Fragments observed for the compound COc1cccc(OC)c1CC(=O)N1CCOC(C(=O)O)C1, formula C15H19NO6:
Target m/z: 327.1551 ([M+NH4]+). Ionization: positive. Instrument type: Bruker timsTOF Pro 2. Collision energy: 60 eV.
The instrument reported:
high [over 30%] at m/z 91.055 [C7H7+] / 119.050 [C8H7O+] / 132.045 [C8H6NO+].
mid [5 to 30%] at m/z 77.040 [C6H5+] / 104.051.
low [up to 5%] at m/z 105.071 [C8H9+] / 180.082 / 209.085.
